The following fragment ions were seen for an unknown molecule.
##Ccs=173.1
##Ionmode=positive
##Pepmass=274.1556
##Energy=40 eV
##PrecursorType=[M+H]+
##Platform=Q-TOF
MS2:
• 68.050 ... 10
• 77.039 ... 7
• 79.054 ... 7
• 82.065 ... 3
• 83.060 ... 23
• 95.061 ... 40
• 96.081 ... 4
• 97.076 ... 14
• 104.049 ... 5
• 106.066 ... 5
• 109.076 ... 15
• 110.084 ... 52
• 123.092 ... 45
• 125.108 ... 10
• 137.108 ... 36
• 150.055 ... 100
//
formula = C15H19N3O2
smiles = CC(C)c1nn(C)cc1CNc1ccc(C(=O)O)cc1
